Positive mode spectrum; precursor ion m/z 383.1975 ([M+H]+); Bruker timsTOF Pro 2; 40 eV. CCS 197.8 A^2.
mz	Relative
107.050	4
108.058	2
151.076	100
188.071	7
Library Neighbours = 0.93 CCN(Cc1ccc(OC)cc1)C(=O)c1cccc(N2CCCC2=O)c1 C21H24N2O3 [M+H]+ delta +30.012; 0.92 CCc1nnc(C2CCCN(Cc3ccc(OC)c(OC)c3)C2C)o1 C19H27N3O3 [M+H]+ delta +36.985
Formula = C22H26N2O4
Fragments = 188.071 C11H10NO2+; 151.076 C9H11O2+; 107.050 C7H7O+
Diagnostic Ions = 107.050 = hydroxybenzyl
Smiles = CCN(Cc1ccc(OC)c(OC)c1)C(=O)c1ccc2c(c1)CCCC(=O)N2
